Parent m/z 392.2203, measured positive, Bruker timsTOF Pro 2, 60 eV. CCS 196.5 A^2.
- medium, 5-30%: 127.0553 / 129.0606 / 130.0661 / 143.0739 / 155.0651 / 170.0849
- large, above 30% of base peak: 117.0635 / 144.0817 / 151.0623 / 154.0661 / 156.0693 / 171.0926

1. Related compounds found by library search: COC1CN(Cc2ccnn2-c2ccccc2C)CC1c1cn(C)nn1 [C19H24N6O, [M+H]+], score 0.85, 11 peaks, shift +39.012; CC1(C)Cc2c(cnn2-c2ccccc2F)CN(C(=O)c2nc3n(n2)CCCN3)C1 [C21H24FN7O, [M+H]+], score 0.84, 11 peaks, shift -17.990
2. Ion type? [M+H]+
3. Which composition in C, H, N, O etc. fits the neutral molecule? C21H25N7O
4. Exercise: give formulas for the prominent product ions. 171.0926 C11H11N2+, 170.0849 C11H10N2+, 156.0693 C10H8N2+, 154.0661 C11H8N+, 151.0623 C6H7N4O+
5. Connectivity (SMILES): CC1(C)Cc2c(cnn2-c2ccccc2)CN(C(=O)c2nc3n(n2)CCCN3)C1
